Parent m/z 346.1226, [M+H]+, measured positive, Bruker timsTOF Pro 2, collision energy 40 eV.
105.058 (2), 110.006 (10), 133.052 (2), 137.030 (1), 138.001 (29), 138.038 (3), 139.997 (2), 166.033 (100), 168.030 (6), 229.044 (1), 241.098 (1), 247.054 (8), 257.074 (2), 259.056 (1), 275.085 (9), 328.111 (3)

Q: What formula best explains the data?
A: C17H19N3O3S
Q: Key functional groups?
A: amide; thioether; benzene ring; pyridine
Q: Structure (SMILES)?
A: CCSc1ccc(C(=O)Nc2cccc(OCC(=O)NC)c2)cn1
